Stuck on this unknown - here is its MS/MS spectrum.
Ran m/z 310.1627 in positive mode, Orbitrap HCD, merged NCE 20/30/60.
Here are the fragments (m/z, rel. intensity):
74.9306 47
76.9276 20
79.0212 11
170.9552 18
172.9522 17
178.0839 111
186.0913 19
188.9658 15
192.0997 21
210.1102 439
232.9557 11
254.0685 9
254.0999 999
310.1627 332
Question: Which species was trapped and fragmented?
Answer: [M+Na]+
Question: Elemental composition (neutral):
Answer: C14H25NO5
Question: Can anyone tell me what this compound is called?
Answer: N-Boc-dolaproine-methyl
Question: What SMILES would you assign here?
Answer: COC(=O)C(C)C(O)C1CCCN1C(=O)OC(C)(C)C
